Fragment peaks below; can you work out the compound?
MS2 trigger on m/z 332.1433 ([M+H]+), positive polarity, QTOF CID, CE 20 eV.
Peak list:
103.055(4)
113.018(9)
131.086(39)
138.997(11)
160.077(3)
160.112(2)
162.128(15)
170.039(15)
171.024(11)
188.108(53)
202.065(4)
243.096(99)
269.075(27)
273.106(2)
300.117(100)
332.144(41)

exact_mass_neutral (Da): 331.1354. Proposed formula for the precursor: C17H22N3O2S+. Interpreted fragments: 300.117 C16H18N3OS+, 269.075 C15H13N2OS+, 188.108 C12H14NO+, 170.039 C6H8N3OS+, 162.128 C11H16N+, 138.997 C5H3N2OS+, 131.086 C10H11+, 113.018 C4H5N2S+. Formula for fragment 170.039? C6H8N3OS+. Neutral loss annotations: CH4O (methanol) to 300.117. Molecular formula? C17H21N3O2S. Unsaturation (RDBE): 9. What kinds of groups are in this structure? methoxy, urea, benzene ring, thiazole. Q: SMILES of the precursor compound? c1cccc(C2(CN(C)C(=O)Nc3nc(COC)cs3)CC2)c1.
